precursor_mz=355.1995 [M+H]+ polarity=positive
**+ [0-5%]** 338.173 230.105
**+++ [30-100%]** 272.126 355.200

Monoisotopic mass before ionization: 354.1917
Formula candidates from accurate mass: C14H31FN4OS2 (-0.3 ppm), C14H31N2O6P (+0.7 ppm), C17H22N8O (+1.6 ppm), C17H30N4S2 (+2.9 ppm), C15H30O9 (+9.2 ppm); 42 CHNOPSFCl formulas within 10 ppm
Formula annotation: C17H22N8O
Q: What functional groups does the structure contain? primary amine, piperidine
Structure, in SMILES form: NC1(c2noc(C3CCN(c4ccc5nncn5n4)CC3)n2)CCCC1
Which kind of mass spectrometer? Bruker timsTOF Pro 2
CE: 20 eV
Collision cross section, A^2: 178.2
